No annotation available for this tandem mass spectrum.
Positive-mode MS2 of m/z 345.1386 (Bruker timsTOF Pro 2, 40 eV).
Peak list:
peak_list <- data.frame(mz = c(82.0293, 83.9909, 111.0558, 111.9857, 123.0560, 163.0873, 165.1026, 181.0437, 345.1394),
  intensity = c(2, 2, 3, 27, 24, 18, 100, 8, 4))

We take [M+H]+, so the intact neutral weighs 345.1386 - 1.0073 = 344.1313 Da.
72 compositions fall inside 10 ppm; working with C17H20N4O2S (+1.8 ppm; RDBE 10).
Subformula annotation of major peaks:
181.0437 C8H9N2OS+, loss of C9H12N2O
165.1026 C9H13N2O+, loss of C8H8N2OS
163.0873 C9H11N2O+, loss of C8H10N2OS
123.0560 C6H7N2O+, loss of C11H14N2OS
111.9857 C4H2NOS+, loss of C13H19N3O
Possible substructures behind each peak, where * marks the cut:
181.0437 *C1CCN(C(=O)c2ccsn2)C1
165.1026 *Oc1cccnc1N1CCCC1
163.0873 *Oc1cccnc1N1CCCC1
111.9857 *C(=O)c1ccsn1
Verdict: 2-(pyrrolidin-1-yl)-3-{[1-(1,2-thiazole-3-carbonyl)pyrrolidin-3-yl]oxy}pyridine, formula C17H20N4O2S, SMILES O=C(c1ccsn1)N1CCC(Oc2cccnc2N2CCCC2)C1.
Alternative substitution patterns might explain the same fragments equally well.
